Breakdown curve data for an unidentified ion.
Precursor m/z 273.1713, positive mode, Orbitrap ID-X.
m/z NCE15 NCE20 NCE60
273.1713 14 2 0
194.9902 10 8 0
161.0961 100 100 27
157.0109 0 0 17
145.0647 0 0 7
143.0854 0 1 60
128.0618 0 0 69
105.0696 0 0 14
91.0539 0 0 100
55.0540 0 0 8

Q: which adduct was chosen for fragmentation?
[M+H]+
MolecularFormula:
C15H20N4O
SMILES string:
CN(Cc1ncn[nH]1)C(=O)c1ccccc1C(C)(C)C
